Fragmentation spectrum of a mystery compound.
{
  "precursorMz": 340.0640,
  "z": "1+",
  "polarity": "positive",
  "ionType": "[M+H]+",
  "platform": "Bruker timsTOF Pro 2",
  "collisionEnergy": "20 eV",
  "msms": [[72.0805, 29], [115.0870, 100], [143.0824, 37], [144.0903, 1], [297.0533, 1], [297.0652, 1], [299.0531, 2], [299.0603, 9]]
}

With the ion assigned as [M+H]+, the free molecule has mass 340.0640 - 1.0073 = 339.0567.
The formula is C14H18BrN3O2 (-4.5 ppm, RDBE 7).
Product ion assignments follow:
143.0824 C6H11N2O2+, loss of C8H8BrN
115.0870 C5H11N2O+, loss of C9H8BrNO
72.0805 C4H10N+, loss of C10H9BrN2O2
Which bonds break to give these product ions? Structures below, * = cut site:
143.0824 *C(=O)C(CCC)NC(N)=O
115.0870 *C(CCC)NC(N)=O
72.0805 *NC(*)CCC
Annotation: CCCC(NC(N)=O)C(=O)N1CCc2c(Br)cccc21, C14H18BrN3O2
